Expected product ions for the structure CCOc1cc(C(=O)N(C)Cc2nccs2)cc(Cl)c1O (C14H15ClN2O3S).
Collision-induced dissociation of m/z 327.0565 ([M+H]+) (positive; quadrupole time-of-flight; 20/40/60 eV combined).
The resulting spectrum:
BIG PEAKS: 199.0163 170.9849. MID-SIZE PEAKS: 142.9900 107.0129 129.0483 79.0177.
CCS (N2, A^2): 177.5
